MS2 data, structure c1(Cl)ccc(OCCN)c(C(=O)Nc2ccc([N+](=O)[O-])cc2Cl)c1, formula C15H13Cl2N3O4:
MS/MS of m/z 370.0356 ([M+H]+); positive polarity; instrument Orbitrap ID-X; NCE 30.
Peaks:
ions = [
    (198.0320,1.00),
    (153.0103,0.87),
    (44.0496,0.44),
    (180.0215,0.31),
    (46.0289,0.09),
    (125.0155,0.06),
    (154.9897,0.04),
    (70.0288,0.03),
    (173.0117,0.03)
]
